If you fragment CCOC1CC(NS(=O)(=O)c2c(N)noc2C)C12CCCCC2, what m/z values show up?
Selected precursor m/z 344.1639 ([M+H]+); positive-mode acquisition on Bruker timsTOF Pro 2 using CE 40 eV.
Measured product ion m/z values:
strong (>30%): 77.0393 [C6H5+] 79.0544 [C6H7+] 93.0701 [C7H9+] 121.1009 [C9H13+]
medium (5-30%): 95.0717 [C6H9N+] 95.0861 [C7H11+] 97.0651 [C6H9O+] 137.0767 137.1197 [C9H15N+] 161.0016 [C4H5N2O3S+] 178.0304 194.1301
Ion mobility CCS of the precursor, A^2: 272.3
